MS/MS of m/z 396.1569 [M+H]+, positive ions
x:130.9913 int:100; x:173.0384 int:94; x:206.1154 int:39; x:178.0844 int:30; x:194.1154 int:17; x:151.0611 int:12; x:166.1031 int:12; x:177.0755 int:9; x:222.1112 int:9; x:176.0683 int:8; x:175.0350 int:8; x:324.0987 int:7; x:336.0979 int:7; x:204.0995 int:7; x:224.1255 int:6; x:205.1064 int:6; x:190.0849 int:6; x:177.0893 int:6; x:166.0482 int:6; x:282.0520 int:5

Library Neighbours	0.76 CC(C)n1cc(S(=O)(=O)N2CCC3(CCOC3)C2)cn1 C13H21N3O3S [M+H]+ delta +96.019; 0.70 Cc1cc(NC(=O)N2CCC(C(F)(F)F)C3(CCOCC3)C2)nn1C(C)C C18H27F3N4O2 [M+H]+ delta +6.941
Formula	C16H24F3N3O3S
Rdbe	5
Smiles	C12(CCOCC1)CN(S(=O)(=O)c1cnn(C(C)C)c1)CCC2C(F)(F)F
Name	2-{[1-(propan-2-yl)-1H-pyrazol-4-yl]sulfonyl}-5-(trifluoromethyl)-9-oxa-2-azaspiro[5.5]undecane
Instrument	Bruker timsTOF Pro 2
Collision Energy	40 eV
Ccs	191.1
